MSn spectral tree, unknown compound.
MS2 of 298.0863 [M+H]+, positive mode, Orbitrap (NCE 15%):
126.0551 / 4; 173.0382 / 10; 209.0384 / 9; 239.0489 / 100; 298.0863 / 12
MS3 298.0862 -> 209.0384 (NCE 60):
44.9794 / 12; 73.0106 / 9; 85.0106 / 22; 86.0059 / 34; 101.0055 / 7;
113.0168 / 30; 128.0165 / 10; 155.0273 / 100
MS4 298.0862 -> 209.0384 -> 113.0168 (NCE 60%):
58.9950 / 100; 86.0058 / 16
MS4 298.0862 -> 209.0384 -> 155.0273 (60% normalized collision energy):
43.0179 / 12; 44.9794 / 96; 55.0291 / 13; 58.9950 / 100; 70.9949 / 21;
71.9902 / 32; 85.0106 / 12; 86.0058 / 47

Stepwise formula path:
C12H16N3O4S+ -(C3H7NO2)-> C9H9N2O2S+ -(C5H4O2)-> C4H5N2S+
C12H16N3O4S+ -(C3H7NO2)-> C9H9N2O2S+ -(C3H2O)-> C6H7N2OS+
Formula: C12H15N3O4S
Smiles: c1(C2(O)COC2)cnc(NC(=O)C2CN(C(C)=O)C2)s1
